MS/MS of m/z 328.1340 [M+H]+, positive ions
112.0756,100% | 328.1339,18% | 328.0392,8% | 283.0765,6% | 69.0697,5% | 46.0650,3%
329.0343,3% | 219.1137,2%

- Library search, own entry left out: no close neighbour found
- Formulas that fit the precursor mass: C17H20F3NS (-0.4 ppm), C16H23Cl2N3 (-0.5 ppm), C10H20F2N5O3P (-1.4 ppm), C13H19FN5O2P (+2.1 ppm), C14H21N3O4S (+4.4 ppm); 25 CHNOPSFCl formulas within 5 ppm
- What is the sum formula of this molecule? C14H21N3O4S
- What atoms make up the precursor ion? C14H22N3O4S+
- Fragment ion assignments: 283.0765 C12H15N2O4S+, 112.0756 C6H10NO+, 69.0697 C5H9+
- Annotated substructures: aniline nitrogen; sulfonamide; carbamate; benzene ring; piperidine
- Structure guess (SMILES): CN(C)S(=O)(=O)Nc1cccc(OC(=O)N2CCCCC2)c1
- MS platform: Orbitrap ID-X
- Which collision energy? NCE 20%
